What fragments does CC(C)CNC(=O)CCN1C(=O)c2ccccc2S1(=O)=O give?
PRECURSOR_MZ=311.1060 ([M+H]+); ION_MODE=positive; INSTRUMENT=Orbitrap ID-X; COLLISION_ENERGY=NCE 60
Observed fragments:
strong (>30%): 55.0175 [C3H3O+]
medium (5-30%): 57.0696 [C4H9+] 72.0440 [C3H6NO+] 74.0960 [C4H12N+] 196.0062 [C8H6NO3S+]
weak (<5%): 128.1066 [C7H14NO+] 168.9952 [C7H5O3S+]
